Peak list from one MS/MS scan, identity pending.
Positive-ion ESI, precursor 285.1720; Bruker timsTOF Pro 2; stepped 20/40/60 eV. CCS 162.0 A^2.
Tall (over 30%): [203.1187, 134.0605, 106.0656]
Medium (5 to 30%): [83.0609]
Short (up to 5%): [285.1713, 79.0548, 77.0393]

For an [M+H]+ ion, the uncharged species has mass 285.1720 - 1.0073 = 284.1647 Da.
Formula: C16H20N4O, +3.6 ppm, RDBE 9 (one of 16 candidates at 10 ppm).
Major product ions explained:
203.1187 C12H15N2O+, loss of C4H6N2
134.0605 C8H8NO+, loss of C8H13N3
106.0656 C7H8N+, loss of C9H13N3O
83.0609 C4H7N2+, loss of C12H14N2O
77.0393 C6H5+, loss of C10H16N4O; phenyl
These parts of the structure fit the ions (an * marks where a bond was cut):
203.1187 *C1CCCN1Cc1ccc(C(N)=O)cc1
134.0605 *Cc1ccc(C(N)=O)cc1
83.0609 *c1nccn1C
77.0393 *c1ccc(*)cc1
So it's Cn1ccnc1C1CCCN1Cc1ccc(C(N)=O)cc1, which fits C16H20N4O.
Some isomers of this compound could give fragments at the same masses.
